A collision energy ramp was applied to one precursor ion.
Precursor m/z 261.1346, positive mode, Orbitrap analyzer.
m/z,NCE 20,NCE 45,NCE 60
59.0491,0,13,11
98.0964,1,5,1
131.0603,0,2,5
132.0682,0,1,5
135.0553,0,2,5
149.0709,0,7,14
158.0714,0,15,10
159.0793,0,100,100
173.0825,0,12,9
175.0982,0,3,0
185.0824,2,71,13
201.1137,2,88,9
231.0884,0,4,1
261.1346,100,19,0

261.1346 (C13H17N4O2+) rules the low-energy spectrum, and 159.0793 (C9H9N3+) rules the high-energy one.
{"adduct": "[M+H]+", "formula": "C13H16N4O2", "smiles": "COC(C)C(=O)NCc1ccnc(-n2ccnc2)c1"}
